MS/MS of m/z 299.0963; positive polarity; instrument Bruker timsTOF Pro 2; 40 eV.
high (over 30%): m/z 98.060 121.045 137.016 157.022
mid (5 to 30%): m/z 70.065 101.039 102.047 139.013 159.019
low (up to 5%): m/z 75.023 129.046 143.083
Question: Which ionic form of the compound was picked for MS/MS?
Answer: [M+H]+
Question: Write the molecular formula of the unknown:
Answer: C14H16ClFN2O2
Question: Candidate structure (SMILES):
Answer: CC(NC(=O)C1CCCC(=O)N1)c1cc(Cl)ccc1F
